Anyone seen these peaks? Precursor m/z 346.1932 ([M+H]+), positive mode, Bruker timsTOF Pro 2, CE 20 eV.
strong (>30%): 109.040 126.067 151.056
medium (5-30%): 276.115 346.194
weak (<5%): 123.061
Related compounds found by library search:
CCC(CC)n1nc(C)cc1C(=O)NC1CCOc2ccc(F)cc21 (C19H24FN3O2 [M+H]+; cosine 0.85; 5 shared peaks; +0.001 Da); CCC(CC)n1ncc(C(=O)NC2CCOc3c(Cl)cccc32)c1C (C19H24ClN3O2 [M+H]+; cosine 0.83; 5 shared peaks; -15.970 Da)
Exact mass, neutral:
345.1853
Chemical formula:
C19H24FN3O2
Annotate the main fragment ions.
276.115 C14H15FN3O2+, 151.056 C9H8FO+, 126.067 C5H8N3O+
Structure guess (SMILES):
CCC(CC)n1nc(C)cc1C(=O)NC1CCOc2c(F)cccc21
What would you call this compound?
N-(8-fluoro-3,4-dihydro-2H-1-benzopyran-4-yl)-3-methyl-1-(pentan-3-yl)-1H-pyrazole-5-carboxamide
